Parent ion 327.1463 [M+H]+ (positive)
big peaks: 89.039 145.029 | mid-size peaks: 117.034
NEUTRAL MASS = 326.1379
FORMULA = C17H18N4O3
SMILES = CCc1n[nH]c(C2CN(C(=O)c3coc4ccccc34)CCO2)n1
INSTRUMENT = Bruker timsTOF Pro 2
COLLISION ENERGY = 60 eV
CCS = 176.2
